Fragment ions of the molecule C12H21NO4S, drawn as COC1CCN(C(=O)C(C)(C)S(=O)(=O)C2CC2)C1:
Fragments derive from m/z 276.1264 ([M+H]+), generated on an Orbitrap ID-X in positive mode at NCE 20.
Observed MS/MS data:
276.126 (81%)
244.100 (2%)
193.053 (2%)
171.125 (79%)
170.118 (100%)
142.123 (43%)
140.053 (15%)
126.055 (3%)
100.076 (4%)
89.005 (26%)
83.049 (2%)
69.033 (5%)
